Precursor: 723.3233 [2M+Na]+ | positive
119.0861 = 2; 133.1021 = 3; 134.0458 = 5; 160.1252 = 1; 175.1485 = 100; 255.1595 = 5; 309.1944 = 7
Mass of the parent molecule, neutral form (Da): 350.1664. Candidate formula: C18H26N2O3S. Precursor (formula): C36H52N4NaO6S2+. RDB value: 7. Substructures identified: sulfone; benzene ring. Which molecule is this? 2-{1-[(4-tert-butyl-2,6-dimethylphenyl)methanesulfonyl]ethyl}-5-methyl-1,3,4-oxadiazole. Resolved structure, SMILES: c1(C)cc(C(C)(C)C)cc(C)c1CS(=O)(=O)C(C)c1nnc(C)o1. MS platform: Bruker timsTOF Pro 2. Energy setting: 60 eV. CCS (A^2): 265.3.
